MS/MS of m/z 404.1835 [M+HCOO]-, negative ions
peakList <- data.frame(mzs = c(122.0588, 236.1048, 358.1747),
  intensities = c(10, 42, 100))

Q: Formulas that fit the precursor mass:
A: C15H32F2NO2PS (-1.8 ppm), C19H25N3O4 (+2.2 ppm), C16H32ClF2NOS (-2.3 ppm); 49 CHNOPSFCl formulas within 10 ppm
Q: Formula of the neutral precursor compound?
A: C19H25N3O4
Q: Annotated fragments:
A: 358.1747 C19H24N3O4-; 236.1048 C11H14N3O3-
Q: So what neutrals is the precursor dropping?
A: CH2O2 (formic acid from the adduct) to 358.1747
Q: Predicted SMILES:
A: COc1ccc(COCC(=O)NC2CC(Cn3cccn3)CC2O)cc1
Q: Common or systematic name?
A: rac-N-[(1R,2R)-2-hydroxy-4-[(1H-pyrazol-1-yl)methyl]cyclopentyl]-2-[(4-methoxyphenyl)methoxy]acetamide
Q: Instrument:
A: Bruker timsTOF Pro 2
Q: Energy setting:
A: stepped 20/40 eV
Q: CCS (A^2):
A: 196.8
